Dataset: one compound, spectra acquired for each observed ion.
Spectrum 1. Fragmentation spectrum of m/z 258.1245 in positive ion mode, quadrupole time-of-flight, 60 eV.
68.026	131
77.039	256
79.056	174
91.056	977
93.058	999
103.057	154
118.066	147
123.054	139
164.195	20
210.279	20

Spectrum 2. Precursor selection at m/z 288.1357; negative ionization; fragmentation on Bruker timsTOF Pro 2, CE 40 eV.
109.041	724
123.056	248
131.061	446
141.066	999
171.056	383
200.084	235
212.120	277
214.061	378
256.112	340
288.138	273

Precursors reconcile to 289.1434 from 258.1245 as [M+H-CH3OH]+; 289.1430 from 288.1357 as [M-H]-.
Empirical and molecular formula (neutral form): C15H19N3O3
What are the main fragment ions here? from the [M+H-CH3OH]+ precursor, 118.066 C8H8N+, 93.058 C6H7N+, 91.056 C7H7+, 79.056 C6H7+, 77.039 C6H5+
Assigned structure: COC(C)(C)c1nc(CC(=O)Nc2ccc(C)cc2)no1
